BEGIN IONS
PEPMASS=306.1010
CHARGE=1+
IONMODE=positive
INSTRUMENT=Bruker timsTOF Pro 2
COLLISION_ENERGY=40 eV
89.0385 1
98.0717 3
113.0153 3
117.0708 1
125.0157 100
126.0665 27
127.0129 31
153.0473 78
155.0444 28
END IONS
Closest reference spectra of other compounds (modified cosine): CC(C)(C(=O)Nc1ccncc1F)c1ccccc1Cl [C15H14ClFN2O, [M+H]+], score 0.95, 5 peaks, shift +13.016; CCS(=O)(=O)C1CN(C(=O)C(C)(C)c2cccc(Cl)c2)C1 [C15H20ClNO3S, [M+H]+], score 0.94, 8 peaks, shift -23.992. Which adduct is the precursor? [M+H]+. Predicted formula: C15H16ClN3O2. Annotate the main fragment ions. 153.0473 C9H10Cl+; 126.0665 C5H8N3O+; 125.0157 C7H6Cl+. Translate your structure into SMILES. Cn1ccnc(NC(=O)C(C)(C)c2cccc(Cl)c2)c1=O. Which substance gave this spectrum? 2-(3-chlorophenyl)-2-methyl-N-(4-methyl-3-oxo-3,4-dihydropyrazin-2-yl)propanamide.
